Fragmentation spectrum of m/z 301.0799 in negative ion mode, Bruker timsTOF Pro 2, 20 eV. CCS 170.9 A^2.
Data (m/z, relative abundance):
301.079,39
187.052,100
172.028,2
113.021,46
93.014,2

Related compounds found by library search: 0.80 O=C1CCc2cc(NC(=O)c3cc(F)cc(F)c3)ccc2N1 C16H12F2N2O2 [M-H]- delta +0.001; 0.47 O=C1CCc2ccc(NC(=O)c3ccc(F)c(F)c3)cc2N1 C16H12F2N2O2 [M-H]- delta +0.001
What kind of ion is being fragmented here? [M-H]-
Anyone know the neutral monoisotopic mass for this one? 302.0867
Chemical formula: C16H12F2N2O2
Substructures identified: amide, lactam, benzene ring, aryl fluoride
Write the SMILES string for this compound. CN1C(=O)Cc2cc(NC(=O)c3cc(F)ccc3F)ccc21
Compound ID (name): 2,5-difluoro-N-(1-methyl-2-oxo-2,3-dihydro-1H-indol-5-yl)benzamide
